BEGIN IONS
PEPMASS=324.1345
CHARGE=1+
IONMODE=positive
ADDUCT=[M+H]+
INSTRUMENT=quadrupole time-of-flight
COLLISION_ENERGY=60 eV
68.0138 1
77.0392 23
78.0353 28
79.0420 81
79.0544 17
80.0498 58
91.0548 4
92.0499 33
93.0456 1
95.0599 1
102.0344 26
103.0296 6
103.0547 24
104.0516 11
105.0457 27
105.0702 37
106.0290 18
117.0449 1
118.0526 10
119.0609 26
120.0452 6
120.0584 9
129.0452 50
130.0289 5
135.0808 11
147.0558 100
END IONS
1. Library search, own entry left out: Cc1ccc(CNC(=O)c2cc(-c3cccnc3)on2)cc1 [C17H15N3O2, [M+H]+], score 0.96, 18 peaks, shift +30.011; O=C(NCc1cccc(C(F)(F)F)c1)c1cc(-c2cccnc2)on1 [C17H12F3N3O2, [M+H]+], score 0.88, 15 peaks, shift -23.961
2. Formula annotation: C18H17N3O3
3. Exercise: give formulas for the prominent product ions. 147.0558 C8H7N2O+, 129.0452 C8H5N2+, 119.0609 C7H7N2+, 105.0702 C8H9+, 103.0547 C8H7+, 80.0498 C5H6N+, 79.0420 C5H5N+, 78.0353 C5H4N+
4. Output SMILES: COc1ccccc1C(C)NC(=O)c1cc(-c2cccnc2)on1
